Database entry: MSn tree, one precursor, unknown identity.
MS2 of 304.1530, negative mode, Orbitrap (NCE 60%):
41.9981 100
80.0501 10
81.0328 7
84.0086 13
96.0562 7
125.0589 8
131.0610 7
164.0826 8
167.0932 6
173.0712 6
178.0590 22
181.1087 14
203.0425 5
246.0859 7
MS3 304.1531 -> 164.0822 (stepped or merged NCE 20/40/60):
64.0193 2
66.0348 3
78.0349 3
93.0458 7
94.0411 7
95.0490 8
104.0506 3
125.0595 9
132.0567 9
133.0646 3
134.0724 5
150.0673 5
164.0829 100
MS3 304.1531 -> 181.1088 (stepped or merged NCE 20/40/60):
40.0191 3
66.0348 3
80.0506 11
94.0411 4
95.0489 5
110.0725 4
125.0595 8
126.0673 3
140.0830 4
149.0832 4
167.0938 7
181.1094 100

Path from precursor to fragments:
C13H18N7O2- -(C5H8N4O)-> C8H10N3O-
C13H18N7O2- -(C5H5N3O)-> C8H13N4O-
- Adduct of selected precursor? [M-H]-
- Which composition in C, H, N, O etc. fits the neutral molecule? C13H19N7O2
- Enter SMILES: COCc1nc2n(n1)CC(NC(=O)Nc1cnn(C)c1)CC2
